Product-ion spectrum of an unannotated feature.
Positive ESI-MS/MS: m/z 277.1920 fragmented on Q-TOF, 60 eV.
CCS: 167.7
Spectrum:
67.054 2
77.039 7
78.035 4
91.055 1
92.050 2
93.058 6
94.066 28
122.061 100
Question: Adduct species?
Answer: [M+H]+
Question: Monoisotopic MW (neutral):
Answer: 276.1838
Question: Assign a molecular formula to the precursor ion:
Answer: C16H25N2O2+
Question: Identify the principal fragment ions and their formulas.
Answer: 122.061 C7H8NO+, 94.066 C6H8N+, 93.058 C6H7N+, 78.035 C5H4N+, 77.039 C6H5+
Question: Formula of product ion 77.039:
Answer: C6H5+
Question: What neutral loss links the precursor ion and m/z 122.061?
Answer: C9H17NO
Question: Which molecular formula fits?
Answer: C16H24N2O2
Question: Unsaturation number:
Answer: 6
Question: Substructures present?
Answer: amide, piperidine
Question: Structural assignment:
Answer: C1CN(C(=O)c2ccc(C)n2C)CCC1C1CCCO1
